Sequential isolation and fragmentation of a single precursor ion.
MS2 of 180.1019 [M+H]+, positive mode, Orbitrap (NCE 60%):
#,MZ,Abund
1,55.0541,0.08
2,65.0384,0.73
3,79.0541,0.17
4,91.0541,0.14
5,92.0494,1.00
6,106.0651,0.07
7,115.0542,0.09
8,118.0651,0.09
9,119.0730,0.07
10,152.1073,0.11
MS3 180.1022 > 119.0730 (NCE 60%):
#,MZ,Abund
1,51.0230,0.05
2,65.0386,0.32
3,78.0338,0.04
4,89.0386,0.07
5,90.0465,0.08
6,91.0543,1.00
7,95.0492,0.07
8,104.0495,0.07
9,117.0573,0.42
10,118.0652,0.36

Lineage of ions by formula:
C10H14NO2+ -(C2H5O2)-> C8H9N+
Formula: C10H13NO2
Name: fusaric acid
Smiles: CCCCc1ccc(C(=O)O)nc1
